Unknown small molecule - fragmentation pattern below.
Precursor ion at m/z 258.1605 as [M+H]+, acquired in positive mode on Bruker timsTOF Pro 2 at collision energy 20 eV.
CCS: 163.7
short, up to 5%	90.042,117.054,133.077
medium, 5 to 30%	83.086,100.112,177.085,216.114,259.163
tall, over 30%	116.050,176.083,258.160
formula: C15H19N3O
smiles: C=CCC(CC)NC(=O)NCc1cccc(C#N)c1
